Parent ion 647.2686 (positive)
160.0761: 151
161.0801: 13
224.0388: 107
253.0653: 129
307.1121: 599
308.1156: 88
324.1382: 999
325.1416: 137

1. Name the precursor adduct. [2M+H]+
2. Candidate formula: C15H21N3O3S
3. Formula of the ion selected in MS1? C30H43N6O6S2+
4. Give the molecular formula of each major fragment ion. 224.0388 C10H10NO3S+; 160.0761 C10H10NO+
5. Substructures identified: amide, primary amine, sulfonamide, benzene ring, piperidine
6. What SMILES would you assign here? CC(=O)N1CCc2ccc(S(=O)(=O)N3CCCC(N)C3)cc21
7. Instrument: Bruker timsTOF Pro 2
8. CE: 20/40/60 eV combined
9. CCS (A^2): 242.3
